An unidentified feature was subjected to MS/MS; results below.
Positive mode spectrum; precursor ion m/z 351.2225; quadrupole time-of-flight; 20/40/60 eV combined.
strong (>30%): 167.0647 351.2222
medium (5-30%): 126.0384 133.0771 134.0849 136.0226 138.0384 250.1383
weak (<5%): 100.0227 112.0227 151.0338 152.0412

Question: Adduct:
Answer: [M+H]+
Question: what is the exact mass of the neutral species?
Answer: 350.2140
Question: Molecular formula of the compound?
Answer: C18H30N4OS
Question: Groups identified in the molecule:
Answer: amide; tertiary amine; piperidine; thiazole
Question: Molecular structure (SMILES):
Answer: CN(c1nc(CN2CCCCC2C(=O)NC(C)(C)C)cs1)C1CC1
Question: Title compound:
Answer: N-tert-butyl-1-({2-[cyclopropyl(methyl)amino]-1,3-thiazol-4-yl}methyl)piperidine-2-carboxamide
